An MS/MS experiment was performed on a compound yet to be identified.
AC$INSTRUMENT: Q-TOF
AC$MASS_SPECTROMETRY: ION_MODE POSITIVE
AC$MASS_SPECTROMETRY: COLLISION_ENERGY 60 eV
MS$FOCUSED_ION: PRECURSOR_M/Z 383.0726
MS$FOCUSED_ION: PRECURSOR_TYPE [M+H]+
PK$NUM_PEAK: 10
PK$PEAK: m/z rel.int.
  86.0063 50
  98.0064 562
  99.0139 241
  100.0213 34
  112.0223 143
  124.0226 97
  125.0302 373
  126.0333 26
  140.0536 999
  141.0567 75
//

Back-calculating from [M+H]+, 383.0726 - 1.0073 yields a neutral mass of 382.0653 Da.
Accurate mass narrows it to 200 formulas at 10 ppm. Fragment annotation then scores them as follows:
C18H15N4O2PS 0.0 ppm, 100%
C16H18N2O5S2 -1.0 ppm, 100%
C12H14F4N6S2 -1.1 ppm, 100%
C11H10F4N6O5 +1.2 ppm, 100%
Candidates C16H18N2O5S2 and C12H14F4N6S2 explain the spectrum equally; C16H18N2O5S2 is correct (-1.0 ppm, RDBE 9).
My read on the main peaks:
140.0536 C7H10NS+, loss of C9H9NO5S
125.0302 C6H7NS+, loss of C10H12NO5S
124.0226 C6H6NS+, loss of C10H13NO5S
112.0223 C5H6NS+, loss of C11H13NO5S
86.0063 C3H4NS+, loss of C13H15NO5S
Match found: C16H18N2O5S2 / O=C(O)C1Cc2cc(S(=O)(=O)NC(C)(CC)c3nccs3)ccc2O1
